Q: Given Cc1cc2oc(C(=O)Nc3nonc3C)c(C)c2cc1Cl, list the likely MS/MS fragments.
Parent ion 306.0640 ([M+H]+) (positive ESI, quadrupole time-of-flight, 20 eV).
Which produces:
ProductMz | Rel. Int. % | Ion
--- | --- | ---
126.031 | 7 | 
153.047 | 3 | C9H10Cl+
181.042 | 22 | C10H10ClO+
207.022 | 100 | C11H8ClO2+
249.043 | 10 | 
276.067 | 11 | 
288.054 | 2 | C14H11ClN3O2+
306.066 | 32 | C14H13ClN3O3+
